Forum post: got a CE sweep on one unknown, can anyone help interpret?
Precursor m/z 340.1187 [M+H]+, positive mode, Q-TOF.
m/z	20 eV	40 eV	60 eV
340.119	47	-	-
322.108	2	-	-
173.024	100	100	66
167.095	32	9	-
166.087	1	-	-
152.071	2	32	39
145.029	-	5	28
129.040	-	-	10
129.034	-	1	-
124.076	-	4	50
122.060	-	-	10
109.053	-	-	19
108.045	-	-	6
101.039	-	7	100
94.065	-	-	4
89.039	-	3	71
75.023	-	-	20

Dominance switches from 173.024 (C10H5O3+) to 101.039 (C8H5+) across the collision energy range.
fragments	173.024 C10H5O3+; 167.095 C9H13NO2+; 152.071 C8H10NO2+; 145.029 C9H5O2+; 124.076 C7H10NO+; 101.039 C8H5+; 89.039 C7H5+; 75.023 C6H3+
formula	C19H17NO5
smiles	COc1ccc(N(C)C(=O)c2cc3ccccc3oc2=O)cc1OC
